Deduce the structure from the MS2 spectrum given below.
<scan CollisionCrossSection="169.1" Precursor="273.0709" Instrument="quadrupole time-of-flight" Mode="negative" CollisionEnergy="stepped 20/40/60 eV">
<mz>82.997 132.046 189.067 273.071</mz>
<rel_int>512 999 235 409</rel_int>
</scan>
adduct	[M-H]-
neutral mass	274.0776
precursor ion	C14H13N2O2S-
fragments	189.067 C10H9N2O2-, 132.046 C8H6NO-, 82.997 C4H3S-
formula	C14H14N2O2S
rdbe	9
groups	amide, benzene ring, thiophene
smiles	CNC(=O)Cc1ccc(NC(=O)c2cccs2)cc1
name	N-{4-[(methylcarbamoyl)methyl]phenyl}thiophene-2-carboxamide
